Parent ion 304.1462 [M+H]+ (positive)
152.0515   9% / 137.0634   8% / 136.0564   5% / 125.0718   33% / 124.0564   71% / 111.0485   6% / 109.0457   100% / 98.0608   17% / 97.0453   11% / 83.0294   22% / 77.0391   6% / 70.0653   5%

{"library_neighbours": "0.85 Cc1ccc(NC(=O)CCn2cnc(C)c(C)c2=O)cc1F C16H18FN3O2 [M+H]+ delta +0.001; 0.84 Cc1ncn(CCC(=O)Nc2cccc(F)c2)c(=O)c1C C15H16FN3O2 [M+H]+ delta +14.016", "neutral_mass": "303.1383", "formula": "C16H18FN3O2", "rdbe": "9", "smiles": "Cc1ccc(F)cc1NC(=O)CCn1cnc(C)c(C)c1=O", "instrument": "Bruker timsTOF Pro 2", "collision_energy": "60 eV", "ccs": "174.9"}
